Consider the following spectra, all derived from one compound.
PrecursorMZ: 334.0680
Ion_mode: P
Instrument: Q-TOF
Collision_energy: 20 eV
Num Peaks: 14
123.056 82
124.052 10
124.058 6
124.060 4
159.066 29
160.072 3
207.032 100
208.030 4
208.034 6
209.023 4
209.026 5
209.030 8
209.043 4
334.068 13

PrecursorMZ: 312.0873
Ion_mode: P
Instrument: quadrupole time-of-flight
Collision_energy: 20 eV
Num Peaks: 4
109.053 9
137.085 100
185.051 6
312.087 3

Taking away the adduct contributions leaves 311.0788 from 334.0680 as [M+Na]+; 311.0800 from 312.0873 as [M+H]+.
{"formula": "C15H15F2NO2S", "fragments": "from the [M+Na]+ precursor, 207.032 C8H10NNaO2S+", "smiles": "CCOc1cccc(CS(=O)Cc2c(F)cccc2F)n1"}
